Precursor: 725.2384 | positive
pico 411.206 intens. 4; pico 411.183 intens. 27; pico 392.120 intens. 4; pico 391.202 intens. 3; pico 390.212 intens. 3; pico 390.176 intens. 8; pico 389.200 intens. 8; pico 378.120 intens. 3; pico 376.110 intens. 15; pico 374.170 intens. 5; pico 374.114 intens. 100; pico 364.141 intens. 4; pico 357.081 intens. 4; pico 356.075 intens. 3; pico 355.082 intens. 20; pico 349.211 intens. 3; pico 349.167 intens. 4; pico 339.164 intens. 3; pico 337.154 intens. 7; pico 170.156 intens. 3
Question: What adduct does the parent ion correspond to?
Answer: [2M+Na]+
Question: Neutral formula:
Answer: C18H22ClNO4
Question: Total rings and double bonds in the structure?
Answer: 8
Question: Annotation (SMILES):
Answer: C1CC(CNC(=O)C2CC23CCOc2ccc(Cl)cc23)(OC)CO1
Question: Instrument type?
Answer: Bruker timsTOF Pro 2
Question: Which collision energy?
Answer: 40 eV
Question: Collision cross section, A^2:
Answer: 260.8
